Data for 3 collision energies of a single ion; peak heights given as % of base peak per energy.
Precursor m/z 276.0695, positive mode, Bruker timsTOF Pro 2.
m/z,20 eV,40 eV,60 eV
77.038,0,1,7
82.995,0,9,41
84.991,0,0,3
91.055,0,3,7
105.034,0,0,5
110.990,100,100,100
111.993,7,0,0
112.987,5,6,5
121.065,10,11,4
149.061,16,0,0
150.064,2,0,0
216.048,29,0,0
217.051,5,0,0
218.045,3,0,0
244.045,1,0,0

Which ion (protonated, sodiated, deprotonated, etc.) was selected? [M+H]+
Assign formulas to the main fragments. 216.048 C12H10NOS+; 149.061 C9H9O2+; 121.065 C8H9O+; 110.990 C5H3OS+; 82.995 C4H3S+
Molecular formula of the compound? C14H13NO3S
Give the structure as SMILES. COC(=O)C(NC(=O)c1ccsc1)c1ccccc1
